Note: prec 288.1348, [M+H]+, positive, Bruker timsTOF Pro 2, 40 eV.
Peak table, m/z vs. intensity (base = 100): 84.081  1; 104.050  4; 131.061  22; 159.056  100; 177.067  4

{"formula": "C15H17N3O3", "smiles": "Cc1cccc2nc(C(=O)N3CCCCC3C(=O)O)cn12"}
